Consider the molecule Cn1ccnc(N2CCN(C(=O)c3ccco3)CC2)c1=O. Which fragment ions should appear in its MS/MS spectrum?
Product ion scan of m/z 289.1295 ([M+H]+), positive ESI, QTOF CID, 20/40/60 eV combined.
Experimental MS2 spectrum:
95.0135: 1000 / 97.0768: 21 / 125.0715: 75 / 138.0555: 542 / 152.0823: 222 / 164.0717: 74 / 221.1039: 96 / 246.0882: 61 / 289.1303: 454
Ion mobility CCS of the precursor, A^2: 160.8
